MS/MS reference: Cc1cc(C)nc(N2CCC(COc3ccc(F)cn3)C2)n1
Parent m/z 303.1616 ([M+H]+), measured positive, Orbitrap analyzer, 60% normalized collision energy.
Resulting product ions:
strong (>30%): 136.087 162.103
medium (5-30%): 125.071 190.134 124.087 188.118 67.054
weak (<5%): 109.076 148.087 55.054 175.111 94.065
